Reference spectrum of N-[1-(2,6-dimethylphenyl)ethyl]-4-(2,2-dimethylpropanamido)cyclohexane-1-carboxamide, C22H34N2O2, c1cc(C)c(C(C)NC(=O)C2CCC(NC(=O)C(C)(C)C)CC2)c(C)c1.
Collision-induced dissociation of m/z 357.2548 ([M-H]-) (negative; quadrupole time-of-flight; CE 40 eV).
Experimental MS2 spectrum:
357.255 0.13 (C22H33N2O2-)
323.213 0.03 (C21H27N2O-)
251.177 0.07 (C14H23N2O2-)
225.161 0.38 (C12H21N2O2-)
207.151 1.00 (C12H19N2O-)
CCS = 191.3
